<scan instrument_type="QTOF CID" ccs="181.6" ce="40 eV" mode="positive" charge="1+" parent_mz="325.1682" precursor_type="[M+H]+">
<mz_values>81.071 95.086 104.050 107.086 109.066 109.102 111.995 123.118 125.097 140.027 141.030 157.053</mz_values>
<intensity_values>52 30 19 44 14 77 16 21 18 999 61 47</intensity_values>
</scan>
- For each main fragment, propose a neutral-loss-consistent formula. 140.027 C7H7ClN+, 109.102 C8H13+, 81.071 C6H9+
- The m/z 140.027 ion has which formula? C7H7ClN+
- Going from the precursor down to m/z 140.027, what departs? C10H19NO2
- Top-ranked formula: C17H25ClN2O2
- Can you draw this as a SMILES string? C(=O)(CC1CCOC(C(C)C)C1)NC(C)c1ccc(Cl)cn1
